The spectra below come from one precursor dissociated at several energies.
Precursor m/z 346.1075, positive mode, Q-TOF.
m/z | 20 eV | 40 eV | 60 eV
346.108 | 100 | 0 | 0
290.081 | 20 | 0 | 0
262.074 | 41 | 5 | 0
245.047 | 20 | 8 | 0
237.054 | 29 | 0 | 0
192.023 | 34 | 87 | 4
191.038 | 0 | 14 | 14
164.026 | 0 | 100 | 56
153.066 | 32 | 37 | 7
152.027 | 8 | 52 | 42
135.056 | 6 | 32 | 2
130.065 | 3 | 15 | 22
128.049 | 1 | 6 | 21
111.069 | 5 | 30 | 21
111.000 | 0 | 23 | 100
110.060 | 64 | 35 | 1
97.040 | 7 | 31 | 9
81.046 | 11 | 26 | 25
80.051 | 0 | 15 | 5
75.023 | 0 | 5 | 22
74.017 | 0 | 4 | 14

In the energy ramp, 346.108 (C16H17ClN5O2+) starts as the base peak and 111.000 (C6H4Cl+) ends as it.
adduct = [M+H]+
fragments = 290.081 C13H13ClN5O+; 237.054 C10H10ClN4O+; 153.066 C7H9N2O2+; 135.056 C7H7N2O+; 111.069 C4H7N4+; 111.000 C6H4Cl+; 110.060 C6H8NO+; 97.040 C4H5N2O+
formula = C16H16ClN5O2
smiles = c1(CC)ncc(CNC(=O)c2nnn(-c3ccccc3Cl)c2C)o1
